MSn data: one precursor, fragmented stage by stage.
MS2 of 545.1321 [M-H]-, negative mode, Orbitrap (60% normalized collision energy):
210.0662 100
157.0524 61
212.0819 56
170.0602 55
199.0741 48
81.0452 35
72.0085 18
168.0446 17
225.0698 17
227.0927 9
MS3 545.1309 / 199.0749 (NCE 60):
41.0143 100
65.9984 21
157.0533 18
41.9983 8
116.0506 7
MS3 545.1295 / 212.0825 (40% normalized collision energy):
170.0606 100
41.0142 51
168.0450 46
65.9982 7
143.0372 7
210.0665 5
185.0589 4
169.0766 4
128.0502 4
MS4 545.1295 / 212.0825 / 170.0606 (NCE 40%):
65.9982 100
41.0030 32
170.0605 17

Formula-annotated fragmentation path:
C25H21ClF3N6O3-, minus C13H11ClF3N3O2 gives C12H10N3O-, minus CH2N2 gives C11H8NO-
{"formula": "C25H22ClF3N6O3", "class": "Amino acids, peptides, and analogues", "smiles": "Cc1ccn(-c2cc(Cl)ccc2C(Oc2cc(-c3ccc(CC(N)C(=O)O)cc3)nc(N)n2)C(F)(F)F)n1", "name": "Telotristat"}
